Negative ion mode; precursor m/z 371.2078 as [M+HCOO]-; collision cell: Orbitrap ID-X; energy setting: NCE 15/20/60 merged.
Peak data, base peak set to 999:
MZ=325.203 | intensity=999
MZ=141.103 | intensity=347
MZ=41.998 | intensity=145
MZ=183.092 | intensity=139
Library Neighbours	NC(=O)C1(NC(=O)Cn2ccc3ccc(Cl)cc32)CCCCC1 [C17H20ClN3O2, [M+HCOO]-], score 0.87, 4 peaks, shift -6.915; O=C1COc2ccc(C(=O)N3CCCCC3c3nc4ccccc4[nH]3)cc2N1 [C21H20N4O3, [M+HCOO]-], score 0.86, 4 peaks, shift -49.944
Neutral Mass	326.2107
Formula	C19H26N4O
Fragments	325.203 C19H25N4O-; 141.103 C7H13N2O-; 41.998 CNO-
Diagnostic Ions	41.998 = cyanate
Rdbe	9
Smiles	CCC(NC(=O)CCC1CCNC1)c1ncc(-c2ccccc2)[nH]1
